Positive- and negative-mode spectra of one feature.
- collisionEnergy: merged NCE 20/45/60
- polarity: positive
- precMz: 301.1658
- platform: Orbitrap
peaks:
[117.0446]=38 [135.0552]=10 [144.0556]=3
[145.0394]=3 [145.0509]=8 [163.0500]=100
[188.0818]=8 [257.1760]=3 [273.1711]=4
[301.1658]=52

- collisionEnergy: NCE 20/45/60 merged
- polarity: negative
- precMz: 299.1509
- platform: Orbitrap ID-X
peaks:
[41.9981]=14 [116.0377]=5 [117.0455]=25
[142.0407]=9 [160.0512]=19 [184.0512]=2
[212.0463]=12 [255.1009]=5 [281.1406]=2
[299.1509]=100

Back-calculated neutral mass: 300.1585 from 301.1658 as [M+H]+, 300.1582 from 299.1509 as [M-H]-.
1. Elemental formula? C16H20N4O2
2. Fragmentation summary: from the [M-H]- precursor, 212.0463 C11H6N3O2-; 160.0512 C8H6N3O-; 142.0407 C8H4N3-; 117.0455 C7H5N2-; 41.9981 CNO-
3. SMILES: CC(C)CC1C(=O)NCCN1C(=O)c1cc2cnccc2[nH]1
